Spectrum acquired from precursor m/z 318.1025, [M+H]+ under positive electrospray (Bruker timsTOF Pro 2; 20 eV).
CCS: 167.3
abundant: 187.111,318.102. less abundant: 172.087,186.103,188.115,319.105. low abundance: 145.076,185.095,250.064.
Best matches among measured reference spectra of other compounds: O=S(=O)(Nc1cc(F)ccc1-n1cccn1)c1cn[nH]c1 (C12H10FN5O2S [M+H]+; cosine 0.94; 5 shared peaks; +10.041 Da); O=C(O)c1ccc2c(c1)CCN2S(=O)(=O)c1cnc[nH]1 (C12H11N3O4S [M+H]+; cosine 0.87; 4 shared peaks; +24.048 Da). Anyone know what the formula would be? C14H15N5O2S. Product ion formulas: 250.064 C11H12N3O2S+; 186.103 C11H12N3+; 172.087 C10H10N3+. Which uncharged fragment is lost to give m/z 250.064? C3H4N2. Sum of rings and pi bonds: 10. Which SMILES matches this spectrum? Cc1cc(C)n(-c2ccccc2NS(=O)(=O)c2cn[nH]c2)n1.
